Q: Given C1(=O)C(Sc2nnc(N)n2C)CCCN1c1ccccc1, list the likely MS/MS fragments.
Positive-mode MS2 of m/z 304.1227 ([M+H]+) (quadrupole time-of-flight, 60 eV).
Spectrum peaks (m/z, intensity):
strong (>30%): 178.0690 146.0968 99.0670
medium (5-30%): 77.0393 104.0499 174.0916 144.0812 106.0656 85.0114 136.0219 128.0624 109.0112 117.0639 131.0389 118.0658 130.0658
